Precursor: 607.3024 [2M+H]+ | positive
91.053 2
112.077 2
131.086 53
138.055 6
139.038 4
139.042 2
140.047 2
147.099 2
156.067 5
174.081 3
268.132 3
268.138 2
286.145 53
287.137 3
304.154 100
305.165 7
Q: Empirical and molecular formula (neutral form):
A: C17H21NO4
Q: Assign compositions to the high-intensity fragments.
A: 304.154 C17H22NO4+, 286.145 C17H20NO3+, 131.086 C10H11+
Q: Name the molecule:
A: (3R,4S,5R)-3,4,5-trihydroxy-N-[(1r,3r)-3-phenylcyclobutyl]cyclohex-1-ene-1-carboxamide
Q: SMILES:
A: O=C(NC1CC(c2ccccc2)C1)C1=CC(O)C(O)C(O)C1
Q: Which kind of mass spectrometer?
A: Bruker timsTOF Pro 2
Q: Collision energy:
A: 40 eV
Q: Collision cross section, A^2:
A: 254.7
